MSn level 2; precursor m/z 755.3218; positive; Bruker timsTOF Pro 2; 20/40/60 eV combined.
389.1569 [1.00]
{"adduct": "[2M+Na]+", "formula": "C18H21F3N4O"}
